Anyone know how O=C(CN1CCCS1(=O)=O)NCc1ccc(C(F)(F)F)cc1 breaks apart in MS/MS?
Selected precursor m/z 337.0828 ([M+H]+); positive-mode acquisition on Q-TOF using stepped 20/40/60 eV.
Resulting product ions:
[(70.066, 3.2%)  (109.045, 20.1%)  (119.030, 2.6%)  (134.028, 56.7%)  (136.024, 3.3%)  (139.036, 2.1%)  (159.042, 100.0%)  (337.083, 22.9%)]
CCS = 177.1
